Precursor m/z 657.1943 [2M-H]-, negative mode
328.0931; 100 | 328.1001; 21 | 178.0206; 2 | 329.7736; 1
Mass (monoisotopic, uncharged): 329.1010. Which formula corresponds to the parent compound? C14H17F2N3O2S. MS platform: Bruker timsTOF Pro 2. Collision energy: 20 eV. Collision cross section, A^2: 246.8.
